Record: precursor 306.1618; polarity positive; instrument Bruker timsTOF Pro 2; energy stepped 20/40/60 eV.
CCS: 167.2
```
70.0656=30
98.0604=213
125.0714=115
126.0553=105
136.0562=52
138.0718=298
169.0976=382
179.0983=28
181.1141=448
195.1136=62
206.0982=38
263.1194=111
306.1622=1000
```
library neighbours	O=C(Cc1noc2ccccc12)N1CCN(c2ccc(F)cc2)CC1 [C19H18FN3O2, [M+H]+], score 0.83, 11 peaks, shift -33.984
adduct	[M+H]+
candidate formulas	C11H23F4N3S (-1.2 ppm), C16H20FN3O2 (+1.9 ppm), C13H24ClF4N (+3.9 ppm), C11H23N5O3S (+7.7 ppm); 20 CHNOPSFCl formulas within 10 ppm
formula	C16H20FN3O2
fragments	181.1141 C10H14FN2+, 169.0976 C8H13N2O2+, 138.0718 C8H9FN+, 125.0714 C6H9N2O+, 98.0604 C5H8NO+
smiles	CN1CCC(C(=O)N2CCN(c3ccc(F)cc3)CC2)C1=O
